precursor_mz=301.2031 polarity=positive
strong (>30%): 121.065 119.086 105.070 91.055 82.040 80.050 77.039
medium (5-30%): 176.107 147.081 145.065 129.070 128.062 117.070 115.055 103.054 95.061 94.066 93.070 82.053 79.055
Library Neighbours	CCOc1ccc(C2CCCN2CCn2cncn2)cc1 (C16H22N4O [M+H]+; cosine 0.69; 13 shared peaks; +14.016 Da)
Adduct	[M+H]+
Formula	C17H24N4O
Diagnostic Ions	91.055 = benzyl/tropylium, 77.039 = phenyl
Groups	tertiary amine; benzene ring
Smiles	Cc1ccc2c(c1)CN(Cc1cn(C(C)(C)C)nn1)CCO2
Instrument	Bruker timsTOF Pro 2
Collision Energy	60 eV
